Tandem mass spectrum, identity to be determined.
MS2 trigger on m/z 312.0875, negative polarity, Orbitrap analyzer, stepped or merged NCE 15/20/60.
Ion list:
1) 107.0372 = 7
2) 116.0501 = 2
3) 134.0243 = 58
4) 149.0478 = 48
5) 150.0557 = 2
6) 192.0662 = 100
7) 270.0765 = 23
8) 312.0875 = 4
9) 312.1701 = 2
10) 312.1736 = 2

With [M-H]- as the ion type, we get M = 312.0875 + 1.0073 = 313.0948.
5 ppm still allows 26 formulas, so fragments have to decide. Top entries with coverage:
C15H17F2NO2S -0.1 ppm, 100%
C17H15NO5 -0.8 ppm, 100%
C12H16ClN5O3 +1.9 ppm, 100%
C11H16N5O4P +2.5 ppm, 100%
C10H12FN7O4 +4.1 ppm, 100%
Candidate C17H15NO5 preferred (-0.8 ppm, RDBE 11); candidates such as C12H16ClN5O3 achieve the same coverage only with more heteroatom kinds.
Peak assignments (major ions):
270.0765 C15H12NO4-, loss of ketene (C2H2O)
192.0662 C10H10NO3-, loss of C7H4O2
149.0478 C8H7NO2-, loss of C9H7O3
134.0243 C7H4NO2-, loss of C10H10O3
107.0372 C6H5NO-, loss of C11H9O4
Each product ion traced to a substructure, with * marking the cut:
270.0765 *Nc1ccc(OC2(C)OC(=O)c3ccccc3O2)cc1
149.0478 *Oc1ccc(NC(C)=O)cc1
134.0243 *Oc1ccc(NC(*)=O)cc1
107.0372 *Nc1ccc(O*)cc1
The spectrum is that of Parcetasal, C17H15NO5, SMILES CC(=O)Nc1ccc(OC2(C)OC(=O)c3ccccc3O2)cc1.
